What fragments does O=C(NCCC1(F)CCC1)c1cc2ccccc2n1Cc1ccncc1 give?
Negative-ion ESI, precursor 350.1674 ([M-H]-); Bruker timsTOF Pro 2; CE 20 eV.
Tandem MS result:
(78.035, 9) "C5H4N-"; (128.051, 4) "C9H6N-"; (207.093, 100) "C14H11N2-"; (330.163, 26) "C21H20N3O-"; (350.168, 95) "C21H21FN3O-"
